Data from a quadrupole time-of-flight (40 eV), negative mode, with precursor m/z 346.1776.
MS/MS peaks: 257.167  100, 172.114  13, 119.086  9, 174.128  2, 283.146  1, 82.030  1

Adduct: [M+HCOO]-
Neutral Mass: 301.1790
Precursor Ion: C18H24N3O4-
Fragments: 257.167 C16H21N2O-; 172.114 C12H14N-; 119.086 C9H11-
Formula: C17H23N3O2
Rdbe: 8
Groups: amide; urea; benzene ring
Smiles: C1CC1(NC(N)=O)C(=O)NC1CCC(C)(C)c2ccccc21
